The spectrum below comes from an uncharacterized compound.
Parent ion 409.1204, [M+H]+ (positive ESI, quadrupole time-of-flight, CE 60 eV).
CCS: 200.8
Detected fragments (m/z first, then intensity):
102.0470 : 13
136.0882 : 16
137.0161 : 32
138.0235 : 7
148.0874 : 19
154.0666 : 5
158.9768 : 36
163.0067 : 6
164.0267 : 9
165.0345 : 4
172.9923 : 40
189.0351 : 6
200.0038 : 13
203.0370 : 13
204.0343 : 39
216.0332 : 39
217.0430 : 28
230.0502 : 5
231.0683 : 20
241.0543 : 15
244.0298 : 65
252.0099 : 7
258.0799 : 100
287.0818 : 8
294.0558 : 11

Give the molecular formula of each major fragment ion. 258.0799 C14H13ClN3+; 244.0298 C11H12Cl2NO+; 204.0343 C9H12Cl2N+
Which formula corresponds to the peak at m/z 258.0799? C14H13ClN3+
Elemental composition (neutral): C19H22Cl2N4O2
Tentative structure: O=C(Nc1cc2n(n1)CCCC2)C(c1ccc(Cl)cc1Cl)N1CCOCC1
